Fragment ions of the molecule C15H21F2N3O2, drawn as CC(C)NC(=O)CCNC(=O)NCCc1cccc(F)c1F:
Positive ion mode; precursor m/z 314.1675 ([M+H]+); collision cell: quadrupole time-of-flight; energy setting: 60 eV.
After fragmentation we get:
**dominant (> 30 %)** 72.0446 [C3H6NO+], 101.0390 [C8H5+], 121.0453 [C8H6F+], 141.0515 [C8H7F2+]
**intermediate (5–30 %)** 70.0292 [C3H4NO+], 75.0235 [C6H3+], 91.0548, 98.0239 [C4H4NO2+], 102.0912 [C5H12NO+], 114.0916 [C6H12NO+], 115.0350 [C6H5F2+], 129.0461, 139.0363 [C8H5F2+]
**minor (≤ 5 %)** 95.0284 [C6H4F+], 97.0392 [C4H5N2O+]
